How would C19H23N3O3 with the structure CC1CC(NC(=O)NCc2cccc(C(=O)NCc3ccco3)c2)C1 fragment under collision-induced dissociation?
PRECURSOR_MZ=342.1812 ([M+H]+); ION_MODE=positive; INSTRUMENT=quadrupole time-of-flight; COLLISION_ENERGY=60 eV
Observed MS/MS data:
69.0708,9 <C5H9+>
70.0666,2 <C4H8N+>
77.0390,10 <C6H5+>
79.0550,8 <C6H7+>
81.0339,100 <C5H5O+>
89.0393,32 <C7H5+>
91.0545,12 <C7H7+>
106.0659,14 <C7H8N+>
117.0598,2 <C8H7N+>
132.0452,8 <C8H6NO+>
134.0613,13 <C8H8NO+>
160.0408,27 <C9H6NO2+>
